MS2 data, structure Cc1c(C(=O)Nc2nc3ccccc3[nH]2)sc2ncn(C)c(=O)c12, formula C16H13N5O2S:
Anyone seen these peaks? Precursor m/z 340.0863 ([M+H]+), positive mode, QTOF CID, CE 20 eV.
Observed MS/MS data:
134.0719	2 "C7H8N3+"
177.0832	21
207.0227	100 "C9H7N2O2S+"
209.0206	5
340.0867	74 "C16H14N5O2S+"
Collision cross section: 180.9
